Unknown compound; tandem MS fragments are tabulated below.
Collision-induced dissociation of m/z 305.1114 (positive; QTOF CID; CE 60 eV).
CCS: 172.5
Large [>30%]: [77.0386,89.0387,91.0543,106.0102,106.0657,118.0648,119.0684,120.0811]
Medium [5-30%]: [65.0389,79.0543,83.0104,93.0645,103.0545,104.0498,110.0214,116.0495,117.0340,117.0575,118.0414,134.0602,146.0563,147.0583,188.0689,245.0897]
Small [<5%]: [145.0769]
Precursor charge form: [M+H]+. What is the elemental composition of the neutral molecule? C13H15F3N2O3. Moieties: ester, amide, methoxy, aniline nitrogen, benzene ring, trifluoromethyl. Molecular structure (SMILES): COC(=O)CNc1cc(C(=O)NCC(F)(F)F)ccc1C.
